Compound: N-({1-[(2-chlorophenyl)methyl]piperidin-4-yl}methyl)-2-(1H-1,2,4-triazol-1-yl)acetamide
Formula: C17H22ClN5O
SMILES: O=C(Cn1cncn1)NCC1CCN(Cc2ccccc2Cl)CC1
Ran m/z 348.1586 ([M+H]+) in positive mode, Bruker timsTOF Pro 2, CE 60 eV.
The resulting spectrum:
+++ (30-100%):
125.0155
++ (5-30%):
89.0389, 98.9999
